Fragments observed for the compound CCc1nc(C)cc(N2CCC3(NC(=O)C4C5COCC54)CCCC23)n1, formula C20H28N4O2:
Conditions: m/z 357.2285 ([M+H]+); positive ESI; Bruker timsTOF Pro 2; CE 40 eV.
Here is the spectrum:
          m/z (Th) Relative intensity                ion
            93.070                3.7              C7H9+
           110.097                2.3            C7H12N+
           138.103               13.5           C7H12N3+
           150.103               40.2           C8H12N3+
           230.166               34.4          C14H20N3+
           247.192                8.0          C14H23N4+
           248.179                6.3
           357.229              100.0        C20H29N4O2+
Ion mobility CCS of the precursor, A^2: 196.8
